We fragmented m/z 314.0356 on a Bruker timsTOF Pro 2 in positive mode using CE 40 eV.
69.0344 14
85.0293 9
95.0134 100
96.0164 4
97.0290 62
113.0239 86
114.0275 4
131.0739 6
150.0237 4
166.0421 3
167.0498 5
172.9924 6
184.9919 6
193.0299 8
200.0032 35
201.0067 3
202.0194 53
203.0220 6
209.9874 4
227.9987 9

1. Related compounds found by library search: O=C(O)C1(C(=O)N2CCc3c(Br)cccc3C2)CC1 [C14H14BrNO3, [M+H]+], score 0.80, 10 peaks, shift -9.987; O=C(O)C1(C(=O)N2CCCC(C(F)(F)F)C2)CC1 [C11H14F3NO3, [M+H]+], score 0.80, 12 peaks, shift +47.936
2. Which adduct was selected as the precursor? [M+H]+
3. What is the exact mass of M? 313.0272
4. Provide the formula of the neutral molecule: C14H13Cl2NO3
5. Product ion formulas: 227.9987 C10H8Cl2NO+, 202.0194 C9H10Cl2N+, 200.0032 C9H8Cl2N+, 113.0239 C5H5O3+, 97.0290 C5H5O2+, 95.0134 C5H3O2+, 85.0293 C4H5O2+, 69.0344 C4H5O+
6. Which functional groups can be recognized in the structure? carboxylic acid; amide; benzene ring; aryl chloride
7. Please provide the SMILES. O=C(O)C1(C(=O)N2CCc3cc(Cl)cc(Cl)c3C2)CC1
